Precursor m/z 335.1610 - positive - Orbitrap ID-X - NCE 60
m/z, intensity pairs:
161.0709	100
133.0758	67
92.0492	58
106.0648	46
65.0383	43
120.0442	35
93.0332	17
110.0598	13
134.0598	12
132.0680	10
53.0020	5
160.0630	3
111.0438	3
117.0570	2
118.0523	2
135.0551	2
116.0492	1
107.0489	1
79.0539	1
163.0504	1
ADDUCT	[M+H]+
PRECURSOR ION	C18H19N6O+
FORMULA	C18H18N6O
RDBE	13
GROUPS	amide, benzene ring, pyrimidine
SMILES	Cc1ncc(C(=O)Nc2ccc(Cn3cncn3)cc2)c(C2CC2)n1
